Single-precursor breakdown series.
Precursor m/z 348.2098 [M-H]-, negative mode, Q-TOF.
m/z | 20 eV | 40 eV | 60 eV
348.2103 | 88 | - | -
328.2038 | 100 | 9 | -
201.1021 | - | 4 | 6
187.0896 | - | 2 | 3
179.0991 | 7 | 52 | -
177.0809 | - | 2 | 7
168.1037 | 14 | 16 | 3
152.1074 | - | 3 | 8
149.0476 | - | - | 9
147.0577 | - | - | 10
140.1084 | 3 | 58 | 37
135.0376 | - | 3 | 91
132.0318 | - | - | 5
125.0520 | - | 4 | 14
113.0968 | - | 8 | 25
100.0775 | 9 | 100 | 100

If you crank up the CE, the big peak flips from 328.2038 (C19H26N3O2-) to 100.0775 (C5H10NO-).
Fragments: 328.2038 C19H26N3O2-, 179.0991 C10H12FN2-, 168.1037 C9H14NO2-, 140.1084 C8H14NO-, 135.0376 C7H4FN2-, 125.0520 C6H6FN2-, 113.0968 C7H13O-, 100.0775 C5H10NO-
Formula: C19H28FN3O2
Smiles: CC(C)(C)C(=O)NCCCC(=O)Nc1c(F)cccc1N1CCCC1
